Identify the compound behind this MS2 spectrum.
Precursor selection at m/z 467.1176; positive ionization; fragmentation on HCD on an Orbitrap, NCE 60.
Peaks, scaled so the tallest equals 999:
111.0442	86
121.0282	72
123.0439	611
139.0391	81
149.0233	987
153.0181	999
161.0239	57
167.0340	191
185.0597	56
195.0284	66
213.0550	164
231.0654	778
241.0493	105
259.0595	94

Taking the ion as [M+H]+, the neutral mass is 467.1176 - 1.0073 = 466.1103 Da.
Candidate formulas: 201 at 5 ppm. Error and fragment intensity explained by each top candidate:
C11H19F4N8O6P +0.4 ppm, 100%
C20H17F3N4O6 +0.7 ppm, 100%
C21H22O12 -1.7 ppm, 100%
Parsimony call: C21H22O12 (-1.7 ppm, RDBE 11) beats C20H17F3N4O6, which covers the fragments equally but needs more heteroatom kinds.
Formulas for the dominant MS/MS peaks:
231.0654 C13H11O4+, loss of C8H12O8
167.0340 C8H7O4+, loss of C13H16O8
153.0181 C7H5O4+, loss of C14H18O8
149.0233 C8H5O3+, loss of C13H18O9
123.0439 C7H7O2+, loss of C14H16O10
Conclusion: Taxifolin 7-glucoside, C21H22O12, O=C1c2c(O)cc(OC3OC(CO)C(O)C(O)C3O)cc2OC(c2ccc(O)c(O)c2)C1O.
Which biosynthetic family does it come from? Shikimates and Phenylpropanoids > Flavonoids
Known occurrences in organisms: Rhododendron prunifolium, Rhododendron bakeri
